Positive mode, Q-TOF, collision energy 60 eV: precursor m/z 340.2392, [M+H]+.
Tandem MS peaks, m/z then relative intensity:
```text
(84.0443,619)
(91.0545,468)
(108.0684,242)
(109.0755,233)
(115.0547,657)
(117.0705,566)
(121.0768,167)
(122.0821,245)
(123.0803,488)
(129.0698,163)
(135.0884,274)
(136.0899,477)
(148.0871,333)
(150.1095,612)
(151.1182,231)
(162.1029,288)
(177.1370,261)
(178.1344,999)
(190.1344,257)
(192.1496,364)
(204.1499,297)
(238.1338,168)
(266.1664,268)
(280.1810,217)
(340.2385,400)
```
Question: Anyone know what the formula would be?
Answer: C21H29N3O
Question: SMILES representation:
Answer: c1c(C)nc(CCCC)nc1N1CCC(c2ccccc2)C(CO)C1
